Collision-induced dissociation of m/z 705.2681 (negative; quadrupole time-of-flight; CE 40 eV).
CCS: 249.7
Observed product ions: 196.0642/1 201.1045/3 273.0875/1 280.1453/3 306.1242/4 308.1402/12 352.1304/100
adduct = [2M-H]-
neutral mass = 353.1376
formula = C19H19N3O4
precursor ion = C38H37N6O8-
smiles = C(=O)(c1cccc(NC(=O)c2ccccn2)c1)N1CCCCC1C(=O)O
